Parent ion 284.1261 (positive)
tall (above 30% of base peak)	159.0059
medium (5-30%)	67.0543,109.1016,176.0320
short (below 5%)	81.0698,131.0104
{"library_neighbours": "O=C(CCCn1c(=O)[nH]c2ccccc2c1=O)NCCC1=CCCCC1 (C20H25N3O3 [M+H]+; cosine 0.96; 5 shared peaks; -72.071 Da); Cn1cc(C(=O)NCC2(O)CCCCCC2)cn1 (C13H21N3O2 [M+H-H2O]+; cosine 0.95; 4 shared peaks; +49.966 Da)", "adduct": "[M+H-H2O]+", "neutral_mass": "301.1290", "candidate_formulas": "C10H24FN3O2S2 (0.0 ppm), C15H18F3NO2 (+1.4 ppm), C13H15N7O2 (+2.2 ppm), C17H19NO4 (-6.7 ppm), C9H21ClFN5O3 (-7.7 ppm); 34 CHNOPSFCl formulas within 10 ppm", "formula": "C15H18F3NO2", "fragments": "176.0320 C7H5F3NO+, 159.0059 C7H2F3O+, 109.1016 C8H13+, 81.0698 C6H9+, 67.0543 C5H7+", "smiles": "CC1(CNC(=O)c2c(F)cc(F)cc2F)CCCCC1O", "name": "2,4,6-trifluoro-N-[(2-hydroxy-1-methylcyclohexyl)methyl]benzamide", "instrument": "Bruker timsTOF Pro 2", "collision_energy": "40 eV", "ccs": "157.2"}
